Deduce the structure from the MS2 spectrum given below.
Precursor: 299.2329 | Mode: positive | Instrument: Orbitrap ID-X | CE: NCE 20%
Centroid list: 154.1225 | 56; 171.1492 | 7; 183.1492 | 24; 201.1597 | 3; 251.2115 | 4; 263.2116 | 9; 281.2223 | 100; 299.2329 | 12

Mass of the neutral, [M+H]+ basis: 299.2329 - 1.0073 = 298.2256 Da
Formula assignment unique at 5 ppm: C16H30N2O3 (err -0.1 ppm, RDBE 3).
Major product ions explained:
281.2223 C16H29N2O2+, loss of water (H2O)
263.2116 C16H27N2O+, loss of two waters (H4O2)
251.2115 C15H27N2O+, loss of CH4O2
183.1492 C10H19N2O+, loss of C6H12O2
171.1492 C9H19N2O+, loss of C7H12O2
154.1225 C9H16NO+, loss of C7H15NO2
Substructures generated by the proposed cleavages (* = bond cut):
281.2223 *C1(CCNC(=O)N2CCCC(C)(C)CC2)CCOCC1
183.1492 *CNC(=O)N1CCCC(C)(C)CC1
171.1492 *NC(=O)N1CCCC(C)(C)CC1
154.1225 *C(=O)N1CCCC(C)(C)CC1
This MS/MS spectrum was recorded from CC1(C)CCCN(C(=O)NCCC2(O)CCOCC2)CC1, which has the formula C16H30N2O3.
